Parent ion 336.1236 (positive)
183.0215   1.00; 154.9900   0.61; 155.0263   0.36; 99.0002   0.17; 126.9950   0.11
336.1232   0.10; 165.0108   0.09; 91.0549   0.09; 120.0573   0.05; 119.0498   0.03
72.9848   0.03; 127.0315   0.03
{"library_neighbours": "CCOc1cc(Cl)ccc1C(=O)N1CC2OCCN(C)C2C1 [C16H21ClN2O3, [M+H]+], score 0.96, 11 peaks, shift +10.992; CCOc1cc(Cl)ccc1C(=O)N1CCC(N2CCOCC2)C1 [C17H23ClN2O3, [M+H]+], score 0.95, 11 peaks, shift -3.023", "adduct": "[M+H]+", "formula": "C15H18ClN5O2", "precursor_ion": "C15H19ClN5O2+", "fragments": "183.0215 C9H8ClO2+; 165.0108 C9H6ClO+; 155.0263 C8H8ClO+; 154.9900 C7H4ClO2+; 126.9950 C6H4ClO+; 99.0002 C5H4Cl+; 91.0549 C7H7+", "smiles": "CCOc1cc(Cl)ccc1C(=O)N1CCCC(c2nn[nH]n2)C1", "instrument": "Bruker timsTOF Pro 2", "collision_energy": "stepped 20/40/60 eV", "ccs": "177.0"}
